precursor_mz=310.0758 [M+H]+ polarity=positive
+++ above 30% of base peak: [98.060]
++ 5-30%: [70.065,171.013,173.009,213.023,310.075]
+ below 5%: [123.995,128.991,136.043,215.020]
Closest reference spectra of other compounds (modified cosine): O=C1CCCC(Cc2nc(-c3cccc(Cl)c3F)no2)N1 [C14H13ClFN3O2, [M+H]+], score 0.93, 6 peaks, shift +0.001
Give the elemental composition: C14H13ClFN3O2
Q: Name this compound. 6-{[3-(4-chloro-2-fluorophenyl)-1,2,4-oxadiazol-5-yl]methyl}piperidin-2-one
Identify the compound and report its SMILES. O=C1CCCC(Cc2nc(-c3ccc(Cl)cc3F)no2)N1
Instrument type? Bruker timsTOF Pro 2
Energy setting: stepped 20/40/60 eV
CCS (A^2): 169.8
